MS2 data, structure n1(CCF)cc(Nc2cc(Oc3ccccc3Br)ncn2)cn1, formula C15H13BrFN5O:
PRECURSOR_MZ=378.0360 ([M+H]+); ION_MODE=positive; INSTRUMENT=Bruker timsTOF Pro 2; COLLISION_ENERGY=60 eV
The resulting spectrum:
m=277.993 h=131 / m=271.099 h=143 / m=225.078 h=116 / m=183.976 h=153 / m=181.961 h=262 / m=180.058 h=184 / m=179.074 h=276 / m=171.056 h=206 / m=170.048 h=96 / m=154.950 h=281 / m=152.063 h=999 / m=145.053 h=211 / m=144.045 h=98 / m=106.041 h=568 / m=104.050 h=184
CCS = 171.5
